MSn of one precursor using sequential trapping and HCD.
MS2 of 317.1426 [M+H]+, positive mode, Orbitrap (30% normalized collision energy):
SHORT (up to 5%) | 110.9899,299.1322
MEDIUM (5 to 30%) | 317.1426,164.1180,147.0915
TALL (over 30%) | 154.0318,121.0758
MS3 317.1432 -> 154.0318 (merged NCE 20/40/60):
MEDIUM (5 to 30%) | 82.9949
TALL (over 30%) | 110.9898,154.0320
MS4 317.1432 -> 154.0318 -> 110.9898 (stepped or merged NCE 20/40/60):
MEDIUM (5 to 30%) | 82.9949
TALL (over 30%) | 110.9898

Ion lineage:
C16H21N4OS+ -(C9H13N3)-> C7H8NOS+ -(C2H5N)-> C5H3OS+
1. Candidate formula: C16H20N4OS
2. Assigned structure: O=C(NCCN1CCN(c2ccccn2)CC1)c1cccs1
